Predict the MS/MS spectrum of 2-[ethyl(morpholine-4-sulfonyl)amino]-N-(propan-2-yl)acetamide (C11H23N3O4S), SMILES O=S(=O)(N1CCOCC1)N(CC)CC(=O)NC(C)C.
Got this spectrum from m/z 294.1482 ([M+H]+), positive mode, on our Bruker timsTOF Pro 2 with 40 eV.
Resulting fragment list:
88.0758	10
93.9961	4
109.0073	7
109.9912	17
122.0275	32
137.0020	3
137.0382	100
138.0224	49
165.0334	11
179.0853	20
207.0808	4
